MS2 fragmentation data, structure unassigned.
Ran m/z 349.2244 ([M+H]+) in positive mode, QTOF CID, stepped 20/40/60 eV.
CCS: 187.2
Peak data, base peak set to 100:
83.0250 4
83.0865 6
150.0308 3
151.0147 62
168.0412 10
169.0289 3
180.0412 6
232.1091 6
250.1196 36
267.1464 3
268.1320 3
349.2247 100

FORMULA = C18H28N4O3
SMILES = C1CCC(C)(C)N1C(=O)c1nn(C)c(C(=O)N2CCCC2(C)C)c1O
